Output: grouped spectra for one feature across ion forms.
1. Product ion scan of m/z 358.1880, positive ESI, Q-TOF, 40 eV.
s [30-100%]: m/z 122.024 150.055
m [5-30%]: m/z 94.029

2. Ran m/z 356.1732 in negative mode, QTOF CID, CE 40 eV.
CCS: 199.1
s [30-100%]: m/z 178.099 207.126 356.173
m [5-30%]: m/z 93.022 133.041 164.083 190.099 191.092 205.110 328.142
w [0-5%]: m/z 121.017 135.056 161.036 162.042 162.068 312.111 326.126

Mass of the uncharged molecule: 357.1807 from 358.1880 as [M+H]+; 357.1805 from 356.1732 as [M-H]-.
Which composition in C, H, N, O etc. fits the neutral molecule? C18H23N5O3. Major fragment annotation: from the [M-H]- precursor, 328.142 C16H18N5O3-, 207.126 C10H15N4O-, 205.110 C10H13N4O-, 178.099 C9H12N3O-, 133.041 C7H5N2O-. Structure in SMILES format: CCOc1ccc(C(=O)N2CCC(c3cc(O)nc(N(C)C)n3)C2)cn1.
